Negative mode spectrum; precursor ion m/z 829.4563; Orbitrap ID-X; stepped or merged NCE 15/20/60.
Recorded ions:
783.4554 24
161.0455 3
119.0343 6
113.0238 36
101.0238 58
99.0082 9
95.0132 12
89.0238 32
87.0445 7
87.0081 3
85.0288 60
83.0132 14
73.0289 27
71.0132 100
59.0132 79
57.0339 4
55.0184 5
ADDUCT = [M+HCOO]-
NEUTRAL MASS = 784.4609
PRECURSOR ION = C42H69O16-
FRAGMENTS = 85.0288 C4H5O2-; 71.0132 C3H3O2-; 59.0132 C2H3O2-
DIAGNOSTIC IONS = 113.0238 = hexuronic-acid or hexose ring fragment, 59.0132 = acetate or sugar cross-ring ion
FORMULA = C41H68O14
RDBE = 8
CLASS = Steroids and steroid derivatives
GROUPS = alcohol; glycoside; steroid-type tetracycle
SMILES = CC(C)(OC1OC(CO)C(O)C(O)C1O)C1CCC(C)(C2C(O)CC3(C)C4CC(O)C5C(C)(C)C(OC6OCC(O)C(O)C6O)CCC56CC46CCC23C)O1
NAME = Isoastragaloside IV
